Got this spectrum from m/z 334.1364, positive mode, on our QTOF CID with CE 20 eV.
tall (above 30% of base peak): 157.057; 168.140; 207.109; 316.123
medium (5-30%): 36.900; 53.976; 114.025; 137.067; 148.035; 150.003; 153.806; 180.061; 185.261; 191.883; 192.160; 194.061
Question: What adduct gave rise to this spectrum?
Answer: [M+H]+
Question: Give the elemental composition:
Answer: C17H17F2N3O2
Question: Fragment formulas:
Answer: 316.123 C17H16F2N3O+; 157.057 C7H7F2N2+
Question: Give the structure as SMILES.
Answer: CC(=O)Nc1cc(F)c(F)cc1NCC(=O)N(C)c1ccccc1
